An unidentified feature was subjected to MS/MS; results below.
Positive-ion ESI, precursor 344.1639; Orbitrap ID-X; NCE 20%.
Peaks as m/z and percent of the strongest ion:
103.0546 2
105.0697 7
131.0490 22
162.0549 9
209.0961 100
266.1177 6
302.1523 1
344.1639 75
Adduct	[M+H]+
Formula	C23H21NO2
Groups	amide; ketone; benzene ring
Smiles	c1(CCc2ccccc2C(=O)Nc2cccc(C(C)=O)c2)ccccc1
